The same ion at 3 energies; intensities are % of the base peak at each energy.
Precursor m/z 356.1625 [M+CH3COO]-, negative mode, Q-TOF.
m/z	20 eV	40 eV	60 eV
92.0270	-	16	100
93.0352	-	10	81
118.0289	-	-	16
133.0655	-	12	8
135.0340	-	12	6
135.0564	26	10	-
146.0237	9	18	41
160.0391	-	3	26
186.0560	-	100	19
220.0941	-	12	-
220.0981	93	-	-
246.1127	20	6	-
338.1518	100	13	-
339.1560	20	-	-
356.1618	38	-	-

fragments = 246.1127 C14H16NO3-, 160.0391 C9H6NO2-, 135.0564 C7H7N2O-, 93.0352 C6H5O-
formula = C14H20FN3O3
smiles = c1c(F)cccc1OCCNC(=O)NCC(C)(C)C(N)=O
